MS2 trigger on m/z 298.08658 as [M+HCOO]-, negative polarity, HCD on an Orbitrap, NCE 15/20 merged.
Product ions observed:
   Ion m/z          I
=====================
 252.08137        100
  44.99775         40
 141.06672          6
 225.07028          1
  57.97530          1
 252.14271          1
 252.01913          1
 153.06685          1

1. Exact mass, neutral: 253.0885
2. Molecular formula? C11H15N3O2S
3. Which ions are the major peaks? 252.08137 C11H14N3O2S-; 141.06672 C6H9N2O2-
4. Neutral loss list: CH2O2 (formic acid from the adduct) to 252.08137
5. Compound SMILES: Cc1ncsc1CNC(=O)C1CCNC(=O)C1
